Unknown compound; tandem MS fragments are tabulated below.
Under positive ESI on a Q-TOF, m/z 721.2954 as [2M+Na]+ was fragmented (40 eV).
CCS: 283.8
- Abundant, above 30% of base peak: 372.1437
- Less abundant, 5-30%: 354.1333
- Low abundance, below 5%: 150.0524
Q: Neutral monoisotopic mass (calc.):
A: 349.1525
Q: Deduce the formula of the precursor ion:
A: C36H46N2NaO12+
Q: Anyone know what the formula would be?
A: C18H23NO6
Q: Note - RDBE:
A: 8
Q: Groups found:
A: carboxylic acid; amide; alcohol; benzene ring; piperidine
Q: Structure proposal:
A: O=C(c1ccc(OC2CCOCC2)cc1)N1CCC(O)(C(=O)O)CC1
